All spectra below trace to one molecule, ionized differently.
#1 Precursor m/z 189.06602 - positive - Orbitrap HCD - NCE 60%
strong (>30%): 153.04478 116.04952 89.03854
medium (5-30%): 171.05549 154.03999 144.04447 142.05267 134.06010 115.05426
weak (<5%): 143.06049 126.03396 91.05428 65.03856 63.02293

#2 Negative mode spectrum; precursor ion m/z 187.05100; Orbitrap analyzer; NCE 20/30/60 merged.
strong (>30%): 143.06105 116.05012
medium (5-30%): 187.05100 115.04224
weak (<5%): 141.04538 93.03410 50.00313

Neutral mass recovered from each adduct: 188.0587 from 189.06602 as [M+H]+, 188.0583 from 187.05100 as [M-H]-.
Formula: C10H8N2O2
Fragments: from the [M-H]- precursor, 143.06105 C9H7N2-
Smiles: O=C(O)c1ccccc1-c1cn[nH]c1
Name: 2-(1H-pyrazol-4-yl)benzoic acid
